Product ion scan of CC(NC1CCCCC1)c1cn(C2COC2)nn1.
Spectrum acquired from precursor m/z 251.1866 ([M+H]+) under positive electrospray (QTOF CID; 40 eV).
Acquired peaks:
77.039 <32>
78.035 <27>
80.051 <38>
83.086 <9> "C6H11+"
92.050 <8>
93.058 <89>
94.066 <100>
124.076 <9>
Collision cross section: 165.9
